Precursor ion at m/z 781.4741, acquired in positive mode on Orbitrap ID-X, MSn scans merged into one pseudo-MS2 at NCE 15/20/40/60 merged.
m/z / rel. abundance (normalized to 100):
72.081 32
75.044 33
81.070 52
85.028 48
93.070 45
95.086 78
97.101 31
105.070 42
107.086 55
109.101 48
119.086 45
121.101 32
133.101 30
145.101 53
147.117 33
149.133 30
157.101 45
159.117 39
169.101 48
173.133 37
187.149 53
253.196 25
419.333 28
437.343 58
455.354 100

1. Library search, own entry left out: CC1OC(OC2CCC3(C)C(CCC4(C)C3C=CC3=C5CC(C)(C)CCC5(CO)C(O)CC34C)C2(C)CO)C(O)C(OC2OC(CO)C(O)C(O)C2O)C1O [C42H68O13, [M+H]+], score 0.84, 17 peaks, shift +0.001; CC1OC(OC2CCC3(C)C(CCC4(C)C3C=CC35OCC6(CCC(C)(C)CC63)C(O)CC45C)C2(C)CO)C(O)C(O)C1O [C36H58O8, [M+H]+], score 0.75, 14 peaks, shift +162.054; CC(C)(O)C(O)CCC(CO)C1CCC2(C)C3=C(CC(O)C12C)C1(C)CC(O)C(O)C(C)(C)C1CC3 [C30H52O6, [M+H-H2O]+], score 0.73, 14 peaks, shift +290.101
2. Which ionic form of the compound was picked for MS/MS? [M+H]+
3. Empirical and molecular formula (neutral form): C42H68O13
4. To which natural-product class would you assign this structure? Terpenoids / Triterpenoids
5. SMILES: CC1OC(OC2CCC3(C)C(CCC4(C)C3C=CC35OCC6(CCC(C)(C)CC63)C(O)CC45C)C2(C)CO)C(O)C(OC2OC(CO)C(O)C(O)C2O)C1O
